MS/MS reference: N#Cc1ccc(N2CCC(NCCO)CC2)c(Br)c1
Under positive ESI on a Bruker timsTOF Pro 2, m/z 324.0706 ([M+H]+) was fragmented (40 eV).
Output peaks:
strong (>30%): 263.0189 [C12H12BrN2+] 208.9712 [C8H6BrN2+] 206.9559 [C8H4BrN2+]
medium (5-30%): 234.9868 [C10H8BrN2+] 220.9709 [C9H6BrN2+] 169.0766 [C11H9N2+] 155.0613 [C10H7N2+] 143.0603 [C9H7N2+]
Ion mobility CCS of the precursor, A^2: 168.2
